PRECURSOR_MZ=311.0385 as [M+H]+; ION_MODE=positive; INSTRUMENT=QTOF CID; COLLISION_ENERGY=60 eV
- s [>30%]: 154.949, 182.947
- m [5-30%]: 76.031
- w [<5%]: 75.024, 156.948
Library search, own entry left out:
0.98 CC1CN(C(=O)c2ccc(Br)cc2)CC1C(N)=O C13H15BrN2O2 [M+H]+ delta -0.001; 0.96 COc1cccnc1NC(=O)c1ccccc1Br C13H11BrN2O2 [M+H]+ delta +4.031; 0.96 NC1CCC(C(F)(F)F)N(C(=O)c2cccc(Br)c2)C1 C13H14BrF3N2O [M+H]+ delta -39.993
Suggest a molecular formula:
C13H15BrN2O2
Structure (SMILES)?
c1(Br)ccccc1C(=O)N1CCC(C(N)=O)CC1
Title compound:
1-(2-bromobenzoyl)piperidine-4-carboxamide
